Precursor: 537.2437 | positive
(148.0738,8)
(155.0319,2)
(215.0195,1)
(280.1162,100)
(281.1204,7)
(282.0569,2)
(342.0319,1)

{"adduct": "[2M+Na]+", "formula": "C12H19NO5", "precursor_ion": "C24H38N2NaO10+", "fragments": "280.1162 C12H19NNaO5+; 148.0738 C7H11NNaO+", "smiles": "O=C(O)CC1CCCCN1C(=O)C1COCCO1", "name": "2-[1-(1,4-dioxane-2-carbonyl)piperidin-2-yl]acetic acid", "instrument": "Bruker timsTOF Pro 2", "collision_energy": "stepped 20/40/60 eV", "ccs": "214.7"}
